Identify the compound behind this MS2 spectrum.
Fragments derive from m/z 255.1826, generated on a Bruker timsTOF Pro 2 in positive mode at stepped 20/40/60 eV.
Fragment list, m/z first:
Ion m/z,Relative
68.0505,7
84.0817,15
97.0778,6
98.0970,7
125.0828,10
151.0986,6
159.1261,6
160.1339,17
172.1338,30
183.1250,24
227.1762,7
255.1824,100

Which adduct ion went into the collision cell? [M+H]+. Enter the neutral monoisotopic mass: 254.1743. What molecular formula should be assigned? C12H22N4O2. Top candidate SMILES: COCC1CN(Cc2cn(C)nn2)CC(C)(C)O1.
